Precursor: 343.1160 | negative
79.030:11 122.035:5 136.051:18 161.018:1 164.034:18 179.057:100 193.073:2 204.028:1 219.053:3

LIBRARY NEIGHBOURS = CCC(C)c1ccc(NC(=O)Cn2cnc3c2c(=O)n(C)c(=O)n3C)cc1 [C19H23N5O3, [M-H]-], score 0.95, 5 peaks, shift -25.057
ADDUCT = [M-H]-
NEUTRAL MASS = 344.1233
CANDIDATE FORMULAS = C15H16N6O4 (-0.1 ppm), C9H22Cl2N8O2 (-2.9 ppm), C23H17FO2 (+5.9 ppm), C13H23F2O6P (+9.4 ppm); 78 CHNOPSFCl formulas within 10 ppm
FORMULA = C15H16N6O4
FRAGMENTS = 219.053 C9H7N4O3-, 179.057 C7H7N4O2-, 79.030 C4H3N2-
GROUPS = amide; methoxy; pyridine; imidazole; pyrimidine
SMILES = n1(C)c(=O)n(C)c(=O)c2c1ncn2CC(=O)Nc1cccc(OC)n1
NAME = 2-(1,3-dimethyl-2,6-dioxo-2,3,6,7-tetrahydro-1H-purin-7-yl)-N-(6-methoxypyridin-2-yl)acetamide
INSTRUMENT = Bruker timsTOF Pro 2
COLLISION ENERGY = 40 eV
CCS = 194.8
